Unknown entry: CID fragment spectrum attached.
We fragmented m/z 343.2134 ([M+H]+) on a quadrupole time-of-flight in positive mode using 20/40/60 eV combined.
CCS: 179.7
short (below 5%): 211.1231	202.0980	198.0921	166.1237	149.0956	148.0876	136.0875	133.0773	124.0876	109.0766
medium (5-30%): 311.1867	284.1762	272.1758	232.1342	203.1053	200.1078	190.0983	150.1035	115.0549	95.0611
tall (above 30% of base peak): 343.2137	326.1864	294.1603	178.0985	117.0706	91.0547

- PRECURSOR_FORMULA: C19H27N4O2+
- Determine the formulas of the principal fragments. 326.1864 C19H24N3O2+; 294.1603 C18H20N3O+; 284.1762 C17H22N3O+; 178.0985 C9H12N3O+; 150.1035 C8H12N3+; 117.0706 C9H9+; 95.0611 C5H7N2+; 91.0547 C7H7+
- What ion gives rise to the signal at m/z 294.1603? C18H20N3O+
- Which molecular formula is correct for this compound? C19H26N4O2
- Unsaturation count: 9
- Which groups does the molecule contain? lactam; methoxy; secondary amine; benzene ring; pyrazole
- Structure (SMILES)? n1ccc(C2NC(=O)CCC2NC(COC)Cc2ccccc2)n1C
- What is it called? (5R,6R)-5-[(1-methoxy-3-phenylpropan-2-yl)amino]-6-(1-methyl-1H-pyrazol-5-yl)piperidin-2-one
